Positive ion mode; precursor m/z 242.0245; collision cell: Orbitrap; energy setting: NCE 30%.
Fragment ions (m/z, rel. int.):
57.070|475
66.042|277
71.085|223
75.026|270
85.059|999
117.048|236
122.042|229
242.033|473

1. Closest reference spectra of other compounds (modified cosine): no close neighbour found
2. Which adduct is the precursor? [M+Na]+
3. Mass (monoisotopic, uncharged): 219.0354
4. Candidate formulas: C11H9NO2S (-0.5 ppm), C5H8F3NO5 (-0.8 ppm), C9H3F2N5 (-1.7 ppm), C8H7F2NO4 (+4.4 ppm), C6H12F3NS2 (-4.8 ppm); 6 CHNOPSFCl formulas within 5 ppm
5. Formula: C11H9NO2S
6. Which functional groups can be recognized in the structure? carboxylic acid; benzene ring; thiazole
7. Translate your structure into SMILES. Cc1ccc(-c2nc(C(=O)O)cs2)cc1
